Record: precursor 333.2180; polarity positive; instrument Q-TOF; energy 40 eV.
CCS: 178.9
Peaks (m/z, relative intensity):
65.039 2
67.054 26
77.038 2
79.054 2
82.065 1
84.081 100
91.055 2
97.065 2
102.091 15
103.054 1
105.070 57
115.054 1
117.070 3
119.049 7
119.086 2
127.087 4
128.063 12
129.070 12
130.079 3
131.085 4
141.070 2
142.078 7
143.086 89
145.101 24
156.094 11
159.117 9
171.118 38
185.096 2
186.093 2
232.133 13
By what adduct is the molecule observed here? [M+H]+. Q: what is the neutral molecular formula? C19H28N2O3. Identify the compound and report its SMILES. Cc1ccc(C2(CNC(=O)NCC3(O)CCC3)CCOCC2)cc1. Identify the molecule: 3-[(1-hydroxycyclobutyl)methyl]-1-{[4-(4-methylphenyl)oxan-4-yl]methyl}urea.
